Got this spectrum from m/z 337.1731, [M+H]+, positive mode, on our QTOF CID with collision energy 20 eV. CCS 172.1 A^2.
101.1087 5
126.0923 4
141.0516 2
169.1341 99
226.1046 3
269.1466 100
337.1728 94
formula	C18H22F2N2O2
fragments	269.1466 C14H19F2N2O+, 169.1341 C9H17N2O+, 101.1087 C5H13N2+
smiles	O=C(CCc1cccc(F)c1F)N1CCCN(C(=O)C2CC2)CC1
